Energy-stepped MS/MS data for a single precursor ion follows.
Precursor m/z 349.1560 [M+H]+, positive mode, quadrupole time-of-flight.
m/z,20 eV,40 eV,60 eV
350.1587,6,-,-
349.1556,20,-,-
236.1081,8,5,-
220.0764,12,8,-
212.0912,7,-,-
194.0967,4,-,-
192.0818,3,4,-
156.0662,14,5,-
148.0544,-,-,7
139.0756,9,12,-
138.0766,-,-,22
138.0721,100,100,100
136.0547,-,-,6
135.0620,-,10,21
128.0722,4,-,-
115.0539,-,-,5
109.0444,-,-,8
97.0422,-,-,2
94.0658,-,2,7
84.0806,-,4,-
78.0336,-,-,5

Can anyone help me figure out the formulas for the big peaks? 220.0764 C12H11FNO2+, 138.0721 C8H9FN+, 135.0620 C9H8F+. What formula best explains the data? C18H21FN2O4. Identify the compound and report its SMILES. CN1C(=O)CC(C(=O)N2CCC(C(=O)O)CC2)C1c1ccc(F)cc1.
